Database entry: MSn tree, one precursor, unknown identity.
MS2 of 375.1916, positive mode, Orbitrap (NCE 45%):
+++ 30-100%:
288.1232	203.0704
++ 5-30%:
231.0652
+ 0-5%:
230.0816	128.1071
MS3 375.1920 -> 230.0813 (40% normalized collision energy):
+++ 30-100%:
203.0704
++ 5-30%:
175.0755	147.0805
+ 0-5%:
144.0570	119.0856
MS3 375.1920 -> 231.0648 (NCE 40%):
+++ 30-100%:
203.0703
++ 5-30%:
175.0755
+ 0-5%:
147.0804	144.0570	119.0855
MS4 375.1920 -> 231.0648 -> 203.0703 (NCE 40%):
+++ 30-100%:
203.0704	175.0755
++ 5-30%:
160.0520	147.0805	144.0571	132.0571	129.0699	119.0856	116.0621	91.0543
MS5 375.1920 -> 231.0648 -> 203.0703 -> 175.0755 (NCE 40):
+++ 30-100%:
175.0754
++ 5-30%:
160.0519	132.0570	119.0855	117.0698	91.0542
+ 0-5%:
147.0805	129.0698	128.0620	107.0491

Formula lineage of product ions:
C20H27N2O5+ -(C7H15NO2)-> C13H12NO3+
C20H27N2O5+ -(C7H16N2O)-> C13H11O4+ -(CO)-> C12H11O3+ -(CO)-> C11H11O2+
Q: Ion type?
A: [M+H]+
Q: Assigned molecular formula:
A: C20H26N2O5
Q: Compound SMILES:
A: C(CNC(=O)Cc1c(C)c2ccc(O)c(C)c2oc1=O)CN1CCOCC1
